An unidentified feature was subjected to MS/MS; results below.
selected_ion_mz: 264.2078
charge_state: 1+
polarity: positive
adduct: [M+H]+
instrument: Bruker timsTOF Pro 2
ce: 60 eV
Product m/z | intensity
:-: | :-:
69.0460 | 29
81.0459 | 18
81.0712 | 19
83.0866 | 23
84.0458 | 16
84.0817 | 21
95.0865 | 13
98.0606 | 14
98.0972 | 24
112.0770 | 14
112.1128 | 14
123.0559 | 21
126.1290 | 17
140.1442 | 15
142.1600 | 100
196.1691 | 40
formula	C15H25N3O
name	1-(4-propylazepan-1-yl)-3-(1H-pyrazol-1-yl)propan-1-one
smiles	C1CC(CCC)CCCN1C(=O)CCn1cccn1
